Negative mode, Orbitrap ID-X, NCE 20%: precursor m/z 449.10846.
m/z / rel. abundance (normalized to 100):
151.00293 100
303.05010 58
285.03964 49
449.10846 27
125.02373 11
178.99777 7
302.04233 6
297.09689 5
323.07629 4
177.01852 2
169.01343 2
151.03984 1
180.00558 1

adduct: [M-H]-
formula: C21H22O11
fragments: 303.05010 C15H11O7-, 285.03964 C15H9O6-, 151.00293 C7H3O4-
class: Flavonoid glycosides
np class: Shikimates and Phenylpropanoids; Flavonoids; Dihydroflavonols
smiles: Oc1cc(C2Oc3cc(O)cc(O)c3C(=O)C2OC2OC(C)C(O)C(O)C2O)ccc1O
